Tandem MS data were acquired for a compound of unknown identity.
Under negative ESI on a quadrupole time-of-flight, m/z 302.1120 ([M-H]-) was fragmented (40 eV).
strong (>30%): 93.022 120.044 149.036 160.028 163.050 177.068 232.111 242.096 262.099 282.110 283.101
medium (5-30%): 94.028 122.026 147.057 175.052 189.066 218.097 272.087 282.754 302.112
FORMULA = C13H16F3N3O2
NAME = 5-[4-(2,2,2-trifluoroethyl)-1,4-diazepane-1-carbonyl]pyridin-3-ol
SMILES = O=C(c1cncc(O)c1)N1CCCN(CC(F)(F)F)CC1
